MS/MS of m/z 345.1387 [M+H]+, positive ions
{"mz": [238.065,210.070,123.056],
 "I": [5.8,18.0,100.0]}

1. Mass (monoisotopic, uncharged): 344.1307
2. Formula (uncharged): C17H20N4O2S
3. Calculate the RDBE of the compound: 10
4. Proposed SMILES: N1(C(=O)c2cc(C)nn2C)CSCC1C(=O)Nc1ccc(C)cc1
5. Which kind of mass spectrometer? Bruker timsTOF Pro 2
6. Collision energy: stepped 20/40/60 eV
7. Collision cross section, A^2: 183.2
